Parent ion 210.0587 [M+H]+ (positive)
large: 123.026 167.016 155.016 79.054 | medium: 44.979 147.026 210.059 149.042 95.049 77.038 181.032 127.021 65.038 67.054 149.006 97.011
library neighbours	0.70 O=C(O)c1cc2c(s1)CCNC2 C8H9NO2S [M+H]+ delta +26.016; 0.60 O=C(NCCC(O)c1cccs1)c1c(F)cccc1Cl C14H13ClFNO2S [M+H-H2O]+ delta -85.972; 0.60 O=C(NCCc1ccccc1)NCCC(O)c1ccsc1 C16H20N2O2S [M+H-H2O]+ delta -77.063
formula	C10H11NO2S
precursor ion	C10H12NO2S+
fragments	167.016 C8H7O2S+; 155.016 C7H7O2S+; 147.026 C9H7S+
smiles	O=C(O)c1cc2c(s1)CN(C1CC1)C2
instrument	Orbitrap ID-X, MSn scans merged into one pseudo-MS2
collision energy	merged NCE 20/30/40/60
